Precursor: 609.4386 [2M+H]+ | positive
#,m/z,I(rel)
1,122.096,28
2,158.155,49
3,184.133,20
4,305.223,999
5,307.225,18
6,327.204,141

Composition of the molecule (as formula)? C18H28N2O2
Top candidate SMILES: Cc1ccccc1CNC(=O)NCC1CCCOC1C(C)C
MS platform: Bruker timsTOF Pro 2
Energy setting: 20 eV
Collision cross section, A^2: 251.7
